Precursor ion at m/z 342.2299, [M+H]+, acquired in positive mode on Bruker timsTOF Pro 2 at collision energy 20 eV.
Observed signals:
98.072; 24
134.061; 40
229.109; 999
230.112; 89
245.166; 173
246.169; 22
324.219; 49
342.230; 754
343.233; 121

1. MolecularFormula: C19H27N5O
2. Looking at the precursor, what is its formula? C19H28N5O+
3. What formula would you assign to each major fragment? 324.219 C19H26N5+; 245.166 C15H21N2O+; 229.109 C12H13N4O+; 134.061 C8H8NO+
4. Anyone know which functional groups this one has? amide, aniline nitrogen, benzene ring, piperidine
5. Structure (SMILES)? Cc1nnc(CNc2ccccc2C(=O)N2CC(C)CC(C)C2)n1C
